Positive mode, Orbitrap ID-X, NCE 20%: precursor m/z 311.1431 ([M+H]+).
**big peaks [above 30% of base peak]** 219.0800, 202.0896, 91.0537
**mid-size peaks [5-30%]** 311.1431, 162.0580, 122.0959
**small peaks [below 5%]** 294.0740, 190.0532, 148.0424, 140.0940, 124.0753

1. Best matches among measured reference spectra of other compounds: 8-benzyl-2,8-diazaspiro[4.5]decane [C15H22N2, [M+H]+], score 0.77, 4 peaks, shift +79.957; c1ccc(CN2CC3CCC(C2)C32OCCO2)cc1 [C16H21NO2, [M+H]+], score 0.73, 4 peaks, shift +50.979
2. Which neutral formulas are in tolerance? C8H22N8OS2 (+0.1 ppm), C15H22N2O3S (+2.3 ppm), C11H21F2N4O2P (-3.9 ppm); 18 CHNOPSFCl formulas within 5 ppm
3. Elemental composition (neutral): C15H22N2O3S
4. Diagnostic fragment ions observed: 91.0537 = benzyl/tropylium
5. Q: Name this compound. N-benzyl-N-methyl-1-(methylsulfonyl)-4-piperidinecarboxamide
6. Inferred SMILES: CN(Cc1ccccc1)C(=O)C1CCN(S(C)(=O)=O)CC1
